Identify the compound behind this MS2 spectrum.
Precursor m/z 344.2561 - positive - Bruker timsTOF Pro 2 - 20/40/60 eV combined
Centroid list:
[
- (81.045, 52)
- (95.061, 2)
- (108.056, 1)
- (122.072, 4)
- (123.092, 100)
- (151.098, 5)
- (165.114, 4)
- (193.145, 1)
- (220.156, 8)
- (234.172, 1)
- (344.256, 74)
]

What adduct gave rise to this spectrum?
[M+H]+
Monoisotopic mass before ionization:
343.2484
Write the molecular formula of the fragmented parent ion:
C18H30N7+
Interpreted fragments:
220.156 C11H18N5+, 123.092 C7H11N2+, 81.045 C4H5N2+
Fragment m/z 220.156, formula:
C11H18N5+
Neutral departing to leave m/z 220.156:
C7H12N2
Empirical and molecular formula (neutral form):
C18H29N7
Total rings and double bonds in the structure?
8
Structural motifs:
tertiary amine, aniline nitrogen, pyrazole, pyrimidine
Molecule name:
N,N-dimethyl-4-{4-[(1-propyl-1H-pyrazol-4-yl)methyl]-1,4-diazepan-1-yl}pyrimidin-2-amine
Please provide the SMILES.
CCCn1cc(CN2CCCN(c3ccnc(N(C)C)n3)CC2)cn1
